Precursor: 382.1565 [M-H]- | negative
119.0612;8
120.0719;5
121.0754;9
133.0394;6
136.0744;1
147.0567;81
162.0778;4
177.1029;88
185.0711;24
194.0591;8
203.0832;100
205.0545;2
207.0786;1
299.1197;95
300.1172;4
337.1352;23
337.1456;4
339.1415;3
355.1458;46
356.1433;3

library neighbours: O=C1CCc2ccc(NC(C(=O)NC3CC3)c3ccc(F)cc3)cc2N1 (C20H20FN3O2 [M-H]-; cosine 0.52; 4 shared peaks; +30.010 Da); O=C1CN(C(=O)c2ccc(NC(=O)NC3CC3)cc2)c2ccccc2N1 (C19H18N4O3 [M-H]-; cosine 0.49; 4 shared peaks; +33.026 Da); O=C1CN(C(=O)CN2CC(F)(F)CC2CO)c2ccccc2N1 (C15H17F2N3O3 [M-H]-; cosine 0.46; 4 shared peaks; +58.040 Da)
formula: C24H21N3O2
groups: amide, nitrile, benzene ring
smiles: CCC(=O)Nc1ccc(NC(=O)c2ccccc2-c2ccccc2C#N)cc1C
instrument: Bruker timsTOF Pro 2
collision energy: 40 eV
ccs: 199.5
